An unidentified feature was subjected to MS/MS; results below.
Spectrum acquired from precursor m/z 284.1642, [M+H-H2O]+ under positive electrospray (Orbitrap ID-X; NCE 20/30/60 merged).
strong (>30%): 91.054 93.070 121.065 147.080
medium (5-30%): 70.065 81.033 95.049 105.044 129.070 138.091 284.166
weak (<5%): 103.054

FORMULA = C18H23NO3
SMILES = CC(O)(CNC(=O)CCCc1ccccc1)Cc1ccco1
